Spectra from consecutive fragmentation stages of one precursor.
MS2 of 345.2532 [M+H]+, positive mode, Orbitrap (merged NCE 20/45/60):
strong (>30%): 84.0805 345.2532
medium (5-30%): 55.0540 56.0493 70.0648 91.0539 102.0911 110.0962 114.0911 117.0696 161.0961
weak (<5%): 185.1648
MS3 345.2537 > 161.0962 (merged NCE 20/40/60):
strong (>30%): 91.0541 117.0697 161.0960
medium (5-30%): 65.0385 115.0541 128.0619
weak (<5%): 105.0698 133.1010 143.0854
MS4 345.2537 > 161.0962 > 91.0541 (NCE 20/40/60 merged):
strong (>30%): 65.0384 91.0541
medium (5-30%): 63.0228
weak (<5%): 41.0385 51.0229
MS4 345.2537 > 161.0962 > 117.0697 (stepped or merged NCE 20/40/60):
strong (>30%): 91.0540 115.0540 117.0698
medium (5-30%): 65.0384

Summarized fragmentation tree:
C21H33N2O2+ -(C10H20N2O)-> C11H13O+ -(C4H6O)-> C7H7+
C21H33N2O2+ -(C10H20N2O)-> C11H13O+ -(C2H4O)-> C9H9+
Question: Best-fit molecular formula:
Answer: C21H32N2O2
Question: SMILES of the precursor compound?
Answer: COC1CCN(C2CCN(C(=O)CCCCc3ccccc3)CC2)C1
